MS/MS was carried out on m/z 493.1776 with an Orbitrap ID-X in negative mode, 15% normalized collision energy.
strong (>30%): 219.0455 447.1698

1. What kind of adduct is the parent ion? [M+HCOO]-
2. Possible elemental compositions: C22H24N8OS (0.0 ppm), C19H39ClFO2PS2 (-1.7 ppm), C28H29ClO3 (-2.5 ppm), C19H31ClFN4O3P (-2.8 ppm); 105 CHNOPSFCl formulas within 5 ppm
3. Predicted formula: C22H24N8OS
4. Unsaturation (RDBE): 15
5. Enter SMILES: CN(C)c1nc(N)nc(CSc2nnc(CCc3ccccc3O)n2-c2ccccc2)n1
